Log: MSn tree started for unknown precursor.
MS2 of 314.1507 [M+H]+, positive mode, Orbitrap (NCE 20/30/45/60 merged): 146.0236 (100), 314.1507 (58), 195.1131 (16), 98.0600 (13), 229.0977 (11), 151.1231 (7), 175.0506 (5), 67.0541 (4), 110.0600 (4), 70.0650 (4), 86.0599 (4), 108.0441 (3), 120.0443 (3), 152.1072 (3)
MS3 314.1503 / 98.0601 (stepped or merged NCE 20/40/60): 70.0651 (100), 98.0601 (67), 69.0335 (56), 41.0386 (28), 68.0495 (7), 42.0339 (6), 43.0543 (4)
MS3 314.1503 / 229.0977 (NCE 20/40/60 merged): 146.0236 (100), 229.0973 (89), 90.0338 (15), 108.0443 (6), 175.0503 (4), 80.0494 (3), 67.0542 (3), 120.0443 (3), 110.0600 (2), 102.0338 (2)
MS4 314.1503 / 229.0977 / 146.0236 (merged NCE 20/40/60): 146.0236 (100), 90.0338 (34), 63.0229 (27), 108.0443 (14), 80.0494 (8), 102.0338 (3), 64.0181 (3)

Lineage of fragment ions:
C17H20N3O3+, minus C12H12N2O2 gives C5H8NO+
C17H20N3O3+, minus C4H7NO gives C13H13N2O2+, minus C5H9N gives C8H4NO2+
Q: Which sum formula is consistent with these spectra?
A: C17H19N3O3
Q: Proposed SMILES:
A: O=C(c1cc2ncccc2o1)N1CCCC(N2CCCC2=O)C1
